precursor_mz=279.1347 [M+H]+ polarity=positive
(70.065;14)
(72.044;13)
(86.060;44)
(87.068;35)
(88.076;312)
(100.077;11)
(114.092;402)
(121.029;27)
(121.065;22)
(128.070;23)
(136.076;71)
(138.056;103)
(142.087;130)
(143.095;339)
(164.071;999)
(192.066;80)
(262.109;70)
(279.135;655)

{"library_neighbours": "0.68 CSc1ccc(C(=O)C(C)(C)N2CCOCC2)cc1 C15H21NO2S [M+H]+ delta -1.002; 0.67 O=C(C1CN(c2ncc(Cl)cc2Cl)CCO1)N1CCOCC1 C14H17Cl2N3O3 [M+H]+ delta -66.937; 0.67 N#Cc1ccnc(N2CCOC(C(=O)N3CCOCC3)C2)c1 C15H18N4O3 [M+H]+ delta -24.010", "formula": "C14H18N2O4", "fragments": "164.071 C9H10NO2+, 143.095 C7H13NO2+, 142.087 C7H12NO2+, 114.092 C6H12NO+, 88.076 C4H10NO+", "smiles": "CC(Oc1ccc(C(N)=O)cc1)C(=O)N1CCOCC1", "instrument": "Bruker timsTOF Pro 2", "collision_energy": "20 eV", "ccs": "168.9"}
